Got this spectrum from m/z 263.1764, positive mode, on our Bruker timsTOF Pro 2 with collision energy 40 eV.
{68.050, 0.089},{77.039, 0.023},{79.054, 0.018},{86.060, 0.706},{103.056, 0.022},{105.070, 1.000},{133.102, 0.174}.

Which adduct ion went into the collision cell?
[M+H]+
Neutral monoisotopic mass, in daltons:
262.1681
Formulas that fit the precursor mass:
C12H23FN2O3 (-0.6 ppm), C13H27O3P (-2.5 ppm), C14H27ClO2 (-3.2 ppm), C15H22N2O2 (+3.8 ppm), C12H26N2O2S (-9.1 ppm); 8 CHNOPSFCl formulas within 10 ppm
So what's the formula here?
C15H22N2O2
Structurally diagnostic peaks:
77.039 = phenyl
Structure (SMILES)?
Cc1ccccc1CC(C)NC(=O)C1CC(O)CN1
Name:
4-hydroxy-N-[1-(2-methylphenyl)propan-2-yl]pyrrolidine-2-carboxamide
